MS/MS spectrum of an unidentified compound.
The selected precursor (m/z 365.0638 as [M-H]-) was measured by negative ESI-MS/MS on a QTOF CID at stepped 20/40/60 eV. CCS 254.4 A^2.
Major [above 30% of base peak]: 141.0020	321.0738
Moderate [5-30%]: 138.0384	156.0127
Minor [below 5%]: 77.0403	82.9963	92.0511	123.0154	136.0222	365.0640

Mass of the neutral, [M-H]- basis: 365.0638 + 1.0073 = 366.0711 Da
The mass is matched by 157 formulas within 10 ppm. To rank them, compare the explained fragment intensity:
C14H12F2N6O2S +0.1 ppm, 100%
C10H17F3N2O7S +0.6 ppm, 100%
C16H18N2O4S2 +0.8 ppm, 100%
Coverage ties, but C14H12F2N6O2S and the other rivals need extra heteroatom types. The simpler C16H18N2O4S2 is right (+0.8 ppm; RDBE 9).
Explaining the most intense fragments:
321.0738 C15H17N2O2S2-, loss of carbon dioxide (CO2)
156.0127 C6H6NO2S-, loss of C10H11NO2S
141.0020 C6H5O2S-, loss of C10H12N2O2S
138.0384 C7H8NS-, loss of C9H9NO4S
77.0403 C6H5-, loss of C10H12N2O4S2
Bond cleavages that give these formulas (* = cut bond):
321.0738 *c1sccc1CN1CCN(S(=O)(=O)c2ccccc2)CC1
77.0403 *c1ccccc1
Hence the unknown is OC(=O)c1sccc1CN1CCN(S(=O)(=O)c2ccccc2)CC1, corresponding to C16H18N2O4S2.
